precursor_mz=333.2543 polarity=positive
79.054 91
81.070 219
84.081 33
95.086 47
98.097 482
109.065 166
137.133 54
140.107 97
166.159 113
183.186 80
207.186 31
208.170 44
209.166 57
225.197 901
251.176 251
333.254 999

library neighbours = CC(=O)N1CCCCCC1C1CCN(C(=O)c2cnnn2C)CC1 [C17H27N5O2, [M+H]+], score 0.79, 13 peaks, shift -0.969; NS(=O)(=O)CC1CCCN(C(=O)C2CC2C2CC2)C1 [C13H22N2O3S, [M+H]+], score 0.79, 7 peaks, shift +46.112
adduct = [M+H-H2O]+
formula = C20H34N2O3
fragments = 251.176 C14H23N2O2+, 225.197 C13H25N2O+, 109.065 C7H9O+, 98.097 C6H12N+, 81.070 C6H9+
smiles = CC(=O)N1CCCCCC1C1CCN(C(=O)CC2(O)CCCC2)CC1
instrument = Bruker timsTOF Pro 2
collision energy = 20/40/60 eV combined
ccs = 179.2
